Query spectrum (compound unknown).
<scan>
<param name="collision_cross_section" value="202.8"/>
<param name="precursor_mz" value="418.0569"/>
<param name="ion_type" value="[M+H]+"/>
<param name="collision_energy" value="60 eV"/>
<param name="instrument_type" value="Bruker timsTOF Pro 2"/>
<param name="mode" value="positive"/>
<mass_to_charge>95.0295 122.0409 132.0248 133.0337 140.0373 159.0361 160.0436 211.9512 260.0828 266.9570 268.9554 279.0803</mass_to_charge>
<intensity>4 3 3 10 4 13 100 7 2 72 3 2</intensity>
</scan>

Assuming [M+H]+, subtracting the adduct gives 418.0569 - 1.0073 = 417.0496 Da for the neutral.
The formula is C19H17BrFN3O2 (+1.9 ppm, RDBE 12).
Interpreting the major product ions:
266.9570 C10H5BrFN2O+, loss of C9H13NO
160.0436 C9H5FN2+, loss of C10H13BrNO2
159.0361 C9H4FN2+, loss of C10H14BrNO2
140.0373 C9H4N2+, loss of C10H14BrFNO2
95.0295 C6H4F+, loss of C13H14BrN3O2
Identity: 4-bromo-1-(2-fluorophenyl)-N-(2-propoxyphenyl)-1H-pyrazole-3-carboxamide, C19H17BrFN3O2, structure CCCOc1ccccc1NC(=O)c1nn(-c2ccccc2F)cc1Br.
